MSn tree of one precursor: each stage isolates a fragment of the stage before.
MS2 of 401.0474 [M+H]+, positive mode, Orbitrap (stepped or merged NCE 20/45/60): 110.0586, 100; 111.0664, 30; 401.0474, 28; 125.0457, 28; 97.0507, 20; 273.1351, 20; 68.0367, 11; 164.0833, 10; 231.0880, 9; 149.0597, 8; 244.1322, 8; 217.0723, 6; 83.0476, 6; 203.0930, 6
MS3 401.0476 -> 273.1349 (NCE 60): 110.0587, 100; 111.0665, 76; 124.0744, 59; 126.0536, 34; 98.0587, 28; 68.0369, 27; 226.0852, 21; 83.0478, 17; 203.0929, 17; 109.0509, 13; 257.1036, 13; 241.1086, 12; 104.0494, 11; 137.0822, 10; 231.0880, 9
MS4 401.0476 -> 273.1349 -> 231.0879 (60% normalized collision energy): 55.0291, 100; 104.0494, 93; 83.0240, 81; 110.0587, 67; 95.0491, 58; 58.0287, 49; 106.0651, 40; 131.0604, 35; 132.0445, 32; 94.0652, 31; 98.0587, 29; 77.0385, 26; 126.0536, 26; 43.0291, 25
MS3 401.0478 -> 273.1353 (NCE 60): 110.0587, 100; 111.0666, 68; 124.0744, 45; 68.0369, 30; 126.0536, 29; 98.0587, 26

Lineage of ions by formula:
C14H18IN4O2+ -(HI)-> C14H17N4O2+ -(C3H6)-> C11H11N4O2+
Q: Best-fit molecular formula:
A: C14H17IN4O2
Q: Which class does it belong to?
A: Ethers
Q: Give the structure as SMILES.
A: COc1cc(C(C)C)c(Oc2cnc(N)nc2N)cc1I
